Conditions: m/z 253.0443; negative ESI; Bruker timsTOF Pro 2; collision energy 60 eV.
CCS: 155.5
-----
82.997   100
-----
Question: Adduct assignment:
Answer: [M-H]-
Question: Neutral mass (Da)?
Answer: 254.0514
Question: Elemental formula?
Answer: C14H10N2OS
Question: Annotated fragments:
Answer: 82.997 C4H3S-
Question: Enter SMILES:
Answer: O=C(Nc1cnc2ccccc2c1)c1cccs1
Question: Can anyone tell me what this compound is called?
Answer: N-(quinolin-3-yl)thiophene-2-carboxamide
